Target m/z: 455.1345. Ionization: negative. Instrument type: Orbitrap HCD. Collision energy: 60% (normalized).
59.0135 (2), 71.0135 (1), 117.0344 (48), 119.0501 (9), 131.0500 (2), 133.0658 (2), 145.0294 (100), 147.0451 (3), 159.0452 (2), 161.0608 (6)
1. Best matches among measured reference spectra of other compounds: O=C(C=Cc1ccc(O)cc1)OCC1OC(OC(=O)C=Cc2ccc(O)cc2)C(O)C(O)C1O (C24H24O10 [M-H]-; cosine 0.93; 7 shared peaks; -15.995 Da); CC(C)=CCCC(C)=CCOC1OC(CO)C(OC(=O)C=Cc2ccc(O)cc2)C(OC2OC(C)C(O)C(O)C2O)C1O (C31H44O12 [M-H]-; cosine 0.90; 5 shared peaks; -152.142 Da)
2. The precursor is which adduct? [M-H]-
3. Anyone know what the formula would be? C24H24O9
4. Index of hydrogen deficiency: 13
5. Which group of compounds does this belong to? Phenylpropanoids and polyketides > Cinnamic acids and derivatives > Cinnamic acid esters
6. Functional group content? ester, phenol, alcohol, glycoside, benzene ring
7. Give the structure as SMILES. O=C(C=Cc1ccc(O)cc1)OCC1OC(OC(=O)C=Cc2ccccc2)C(O)C(O)C1O
